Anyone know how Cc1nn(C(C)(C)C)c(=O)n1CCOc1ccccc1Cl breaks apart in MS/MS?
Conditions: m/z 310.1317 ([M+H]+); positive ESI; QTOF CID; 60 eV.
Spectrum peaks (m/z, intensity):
120.058	23
119.051	9	C8H7O+
111.001	64	C6H4Cl+
100.052	100	C3H6N3O+
91.055	70	C7H7+
83.025	29	C3H3N2O+
75.024	17	C6H3+
Collision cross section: 169.9
